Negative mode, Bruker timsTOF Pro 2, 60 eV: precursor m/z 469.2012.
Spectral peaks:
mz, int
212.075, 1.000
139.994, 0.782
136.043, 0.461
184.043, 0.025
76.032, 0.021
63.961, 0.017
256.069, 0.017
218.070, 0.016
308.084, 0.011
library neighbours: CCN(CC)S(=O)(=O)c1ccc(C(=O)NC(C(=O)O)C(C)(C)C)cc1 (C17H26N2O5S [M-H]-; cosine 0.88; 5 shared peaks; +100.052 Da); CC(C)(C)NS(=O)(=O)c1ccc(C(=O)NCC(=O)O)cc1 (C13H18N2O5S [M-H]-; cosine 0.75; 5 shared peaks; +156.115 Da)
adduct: [M+HCOO]-
formula: C21H32N2O5S
fragments: 212.075 C10H14NO2S-, 139.994 C6H4O2S-, 136.043 C4H10NO2S-
groups: ester, amide, sulfonamide, benzene ring
smiles: O=S(=O)(c1ccc(C(=O)OCC(=O)NC2CCCC(C)C2C)cc1)N(CC)CC
